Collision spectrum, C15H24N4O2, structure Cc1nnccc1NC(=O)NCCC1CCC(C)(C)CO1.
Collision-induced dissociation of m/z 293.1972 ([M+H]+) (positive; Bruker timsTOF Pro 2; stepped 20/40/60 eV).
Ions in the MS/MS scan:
**Big peaks** 110.0719
**Mid-size peaks** 158.1543	136.0511	293.1978
**Small peaks** 123.1175
